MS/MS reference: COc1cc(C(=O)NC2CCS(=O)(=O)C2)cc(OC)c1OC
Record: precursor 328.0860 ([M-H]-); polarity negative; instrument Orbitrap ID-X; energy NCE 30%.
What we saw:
dominant, above 30% of base peak: 63.9619 [O2S-] 78.9853 [CH3O2S-] 210.0763 [C10H12NO4-]
intermediate, 5-30%: 41.9980 [CNO-] 64.9697 [HO2S-] 236.0919 [C12H14NO4-] 252.0868 264.1231 [C14H18NO4-] 328.0852 [C14H18NO6S-]
minor, below 5%: 74.9904 [C2H3OS-] 117.0009 [C4H5O2S-]
